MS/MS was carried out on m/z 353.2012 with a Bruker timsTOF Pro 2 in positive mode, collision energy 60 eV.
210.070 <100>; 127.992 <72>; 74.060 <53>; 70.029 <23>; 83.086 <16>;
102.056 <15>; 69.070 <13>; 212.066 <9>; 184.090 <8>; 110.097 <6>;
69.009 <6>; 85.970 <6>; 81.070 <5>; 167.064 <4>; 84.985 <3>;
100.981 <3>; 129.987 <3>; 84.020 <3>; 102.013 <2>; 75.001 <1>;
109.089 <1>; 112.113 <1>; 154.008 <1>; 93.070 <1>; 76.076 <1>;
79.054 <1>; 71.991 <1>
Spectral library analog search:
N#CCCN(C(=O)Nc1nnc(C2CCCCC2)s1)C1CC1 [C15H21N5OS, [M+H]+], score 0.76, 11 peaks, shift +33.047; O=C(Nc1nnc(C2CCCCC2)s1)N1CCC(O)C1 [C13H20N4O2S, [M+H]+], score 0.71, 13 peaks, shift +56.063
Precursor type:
[M+H]+
Predicted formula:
C17H28N4O2S
For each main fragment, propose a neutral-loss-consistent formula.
210.070 C9H12N3OS+, 127.992 C3H2N3OS+, 74.060 C3H8NO+
Functional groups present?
methoxy, urea
Propose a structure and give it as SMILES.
N(C(=O)N(CCOC)C1CCCC1)c1nnc(C2CCCCC2)s1
What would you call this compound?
1-(5-cyclohexyl-1,3,4-thiadiazol-2-yl)-3-cyclopentyl-3-(2-methoxyethyl)urea
